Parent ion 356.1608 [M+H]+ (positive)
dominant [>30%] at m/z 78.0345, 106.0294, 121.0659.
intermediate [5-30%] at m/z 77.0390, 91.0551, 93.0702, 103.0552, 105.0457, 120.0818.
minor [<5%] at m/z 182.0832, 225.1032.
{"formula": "C19H21N3O4", "fragments": "120.0818 C8H10N+, 106.0294 C6H4NO+, 103.0552 C8H7+, 78.0345 C5H4N+, 77.0390 C6H5+", "diagnostic_ions": "91.0551 = benzyl/tropylium, 77.0390 = phenyl", "rdbe": "11", "name": "2,2-dimethyl-2-({1-[4-(pyridine-4-amido)phenyl]ethyl}carbamoyl)acetic acid", "smiles": "c1(C(C)NC(=O)C(C)(C)C(=O)O)ccc(NC(=O)c2ccncc2)cc1", "instrument": "Bruker timsTOF Pro 2", "collision_energy": "60 eV", "ccs": "150.5"}
